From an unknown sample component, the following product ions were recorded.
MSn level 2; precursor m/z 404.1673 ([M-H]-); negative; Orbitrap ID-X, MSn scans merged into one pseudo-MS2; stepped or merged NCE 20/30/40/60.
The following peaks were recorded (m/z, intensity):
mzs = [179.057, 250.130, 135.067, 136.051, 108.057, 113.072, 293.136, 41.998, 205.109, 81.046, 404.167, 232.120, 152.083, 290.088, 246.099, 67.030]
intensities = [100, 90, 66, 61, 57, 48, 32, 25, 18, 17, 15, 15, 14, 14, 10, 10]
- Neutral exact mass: 405.1761
- Give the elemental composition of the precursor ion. C17H22N7O5-
- What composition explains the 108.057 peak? C5H6N3-
- Anyone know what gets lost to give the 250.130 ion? C6H6N2O3
- Formula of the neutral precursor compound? C17H23N7O5
- Note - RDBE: 10
- Present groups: amide; imide; urea; pyrrolidine; imidazole
- Can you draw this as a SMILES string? NC(=O)C1CCCN1C(=O)C(Cc1cnc[nH]1)NC(=O)C1CC(=O)N(C)C(=O)N1
- What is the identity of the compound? Taltirelin
